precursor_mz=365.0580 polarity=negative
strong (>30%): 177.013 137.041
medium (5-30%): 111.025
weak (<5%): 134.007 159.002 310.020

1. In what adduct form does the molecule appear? [M-H]-
2. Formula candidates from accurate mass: C10H22O10S2 (-0.4 ppm), C17H13F3N2O2S (+0.8 ppm), C14H12ClFN6O3 (+2.5 ppm), C12H16F2N4O3S2 (+5.7 ppm), C9H23N2O7PS2 (-8.6 ppm); 162 CHNOPSFCl formulas within 10 ppm
3. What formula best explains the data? C17H13F3N2O2S
4. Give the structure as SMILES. CC(NC(=O)c1ccc2ncsc2c1)c1ccc(F)cc1OC(F)F
5. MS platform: Bruker timsTOF Pro 2
6. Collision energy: 40 eV
7. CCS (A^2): 189.8
